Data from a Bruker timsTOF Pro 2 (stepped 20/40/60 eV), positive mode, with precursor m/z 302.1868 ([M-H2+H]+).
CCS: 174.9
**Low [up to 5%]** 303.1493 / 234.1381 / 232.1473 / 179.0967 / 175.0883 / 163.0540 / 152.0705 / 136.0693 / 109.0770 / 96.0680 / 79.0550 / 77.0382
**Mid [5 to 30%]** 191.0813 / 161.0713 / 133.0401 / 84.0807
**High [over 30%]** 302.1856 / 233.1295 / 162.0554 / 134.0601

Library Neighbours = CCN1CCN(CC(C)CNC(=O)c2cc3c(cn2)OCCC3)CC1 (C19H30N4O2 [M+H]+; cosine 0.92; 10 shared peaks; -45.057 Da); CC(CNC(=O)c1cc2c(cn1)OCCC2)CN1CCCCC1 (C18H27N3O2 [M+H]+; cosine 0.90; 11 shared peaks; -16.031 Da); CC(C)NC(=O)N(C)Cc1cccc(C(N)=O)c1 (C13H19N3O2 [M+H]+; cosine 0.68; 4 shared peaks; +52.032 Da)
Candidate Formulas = C17H25N3O2 (+1.6 ppm), C12H26ClN7 (+4.5 ppm), C14H29N3O2S (-9.5 ppm), C15H24F3N3 (+9.7 ppm); 10 CHNOPSFCl formulas within 10 ppm
Formula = C17H25N3O2
Smiles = CC(CNC(=O)c1cc2c(cn1)OCCC2)CN1CCCC1
